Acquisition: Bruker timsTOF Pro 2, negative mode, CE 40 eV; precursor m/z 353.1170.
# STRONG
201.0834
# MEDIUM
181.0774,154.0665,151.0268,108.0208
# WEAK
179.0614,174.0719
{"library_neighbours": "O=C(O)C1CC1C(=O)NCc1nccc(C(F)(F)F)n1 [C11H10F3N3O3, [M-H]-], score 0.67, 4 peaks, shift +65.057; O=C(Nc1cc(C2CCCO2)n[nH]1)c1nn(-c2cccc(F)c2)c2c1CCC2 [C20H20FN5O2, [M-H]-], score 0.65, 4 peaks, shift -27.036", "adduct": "[M-H]-", "candidate_formulas": "C17H15FN6O2 (+0.6 ppm), C15H25F2O3PS (+3.6 ppm), C11H17F3N6O4 (-5.8 ppm), C18H24Cl2N2O (-6.5 ppm), C10H20FN6O5P (+7.3 ppm); 89 CHNOPSFCl formulas within 10 ppm", "formula": "C17H15FN6O2", "fragments": "201.0834 C12H10FN2-, 181.0774 C12H9N2-, 151.0268 C5H3N4O2-, 108.0208 C4H2N3O-", "smiles": "NC(=O)c1cc(NC(=O)c2nn(-c3ccccc3F)c3c2CCC3)[nH]n1"}
